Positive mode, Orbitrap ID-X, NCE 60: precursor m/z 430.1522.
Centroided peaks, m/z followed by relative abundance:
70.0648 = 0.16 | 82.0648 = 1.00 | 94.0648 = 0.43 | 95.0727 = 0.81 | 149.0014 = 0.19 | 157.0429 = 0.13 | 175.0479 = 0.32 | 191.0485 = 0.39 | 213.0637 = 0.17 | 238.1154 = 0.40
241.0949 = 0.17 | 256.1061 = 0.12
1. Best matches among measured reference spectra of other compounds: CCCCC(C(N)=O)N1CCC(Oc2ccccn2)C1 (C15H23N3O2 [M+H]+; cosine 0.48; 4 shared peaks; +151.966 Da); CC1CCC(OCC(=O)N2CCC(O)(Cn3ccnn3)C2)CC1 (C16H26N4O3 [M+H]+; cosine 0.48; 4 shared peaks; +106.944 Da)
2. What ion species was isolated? [M+H]+
3. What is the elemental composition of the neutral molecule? C18H22F3N5O2S
4. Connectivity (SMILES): CC(C)n1cnc(S(=O)(=O)N2CCC3CN(c4ccc(C(F)(F)F)cn4)CC32)c1
